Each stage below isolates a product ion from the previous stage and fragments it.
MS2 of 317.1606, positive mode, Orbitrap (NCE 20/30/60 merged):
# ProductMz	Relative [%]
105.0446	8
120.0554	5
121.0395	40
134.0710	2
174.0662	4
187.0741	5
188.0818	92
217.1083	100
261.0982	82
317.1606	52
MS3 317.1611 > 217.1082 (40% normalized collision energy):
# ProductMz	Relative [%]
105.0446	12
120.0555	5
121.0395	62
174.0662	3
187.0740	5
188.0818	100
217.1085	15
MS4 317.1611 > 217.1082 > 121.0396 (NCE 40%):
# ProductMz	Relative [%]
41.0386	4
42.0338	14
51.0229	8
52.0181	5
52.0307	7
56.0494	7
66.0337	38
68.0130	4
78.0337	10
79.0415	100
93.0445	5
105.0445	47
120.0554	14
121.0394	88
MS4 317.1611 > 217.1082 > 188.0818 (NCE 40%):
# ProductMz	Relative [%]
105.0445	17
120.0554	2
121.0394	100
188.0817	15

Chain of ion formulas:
C16H21N4O3+ -(C5H8O2)-> C11H13N4O+ -(C5H8N2)-> C6H5N2O+
C16H21N4O3+ -(C5H8O2)-> C11H13N4O+ -(CH3N)-> C10H10N3O+
{"adduct": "[M+H]+", "formula": "C16H20N4O3", "smiles": "CC(C)(C)OC(=O)N1CC(Cc2nc(-c3ccncc3)no2)C1"}
